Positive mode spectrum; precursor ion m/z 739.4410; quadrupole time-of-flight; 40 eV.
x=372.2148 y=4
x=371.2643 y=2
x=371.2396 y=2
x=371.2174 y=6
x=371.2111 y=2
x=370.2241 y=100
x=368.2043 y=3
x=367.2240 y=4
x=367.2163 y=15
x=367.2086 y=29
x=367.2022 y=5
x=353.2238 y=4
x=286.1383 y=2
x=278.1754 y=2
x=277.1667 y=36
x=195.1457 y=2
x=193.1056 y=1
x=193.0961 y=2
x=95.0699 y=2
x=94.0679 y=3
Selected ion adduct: [2M+H]+. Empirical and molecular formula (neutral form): C20H27N5O2. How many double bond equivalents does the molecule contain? 10. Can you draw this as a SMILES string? CC1Cc2c(C(=O)N3CCN(Cc4cccnc4)CC3)nn(C)c2C(C)O1.
